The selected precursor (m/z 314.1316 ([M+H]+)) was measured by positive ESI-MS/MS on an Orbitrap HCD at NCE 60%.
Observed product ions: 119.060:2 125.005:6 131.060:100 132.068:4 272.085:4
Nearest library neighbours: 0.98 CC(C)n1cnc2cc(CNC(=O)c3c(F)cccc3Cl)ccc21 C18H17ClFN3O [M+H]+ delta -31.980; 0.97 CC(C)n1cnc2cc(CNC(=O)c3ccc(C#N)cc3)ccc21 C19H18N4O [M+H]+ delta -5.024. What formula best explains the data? C17H19N3OS. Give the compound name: 5-METHYL-N-{[1-(PROPAN-2-YL)-1H-1,3-BENZODIAZOL-5-YL]METHYL}THIOPHENE-2-CARBOXAMIDE. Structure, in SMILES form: Cc1ccc(C(=O)NCc2ccc3c(c2)ncn3C(C)C)s1.
